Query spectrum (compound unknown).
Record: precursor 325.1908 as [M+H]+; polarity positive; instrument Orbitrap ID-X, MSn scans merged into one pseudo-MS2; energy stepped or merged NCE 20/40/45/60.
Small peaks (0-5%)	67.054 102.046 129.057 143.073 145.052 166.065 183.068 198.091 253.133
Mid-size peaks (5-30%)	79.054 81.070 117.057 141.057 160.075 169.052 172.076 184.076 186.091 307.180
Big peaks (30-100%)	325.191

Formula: C20H24N2O2
Np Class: Alkaloids / Tryptophan alkaloids
Smiles: C=CC1CN2CCC1CC2C(O)c1ccnc2ccc(OC)cc12
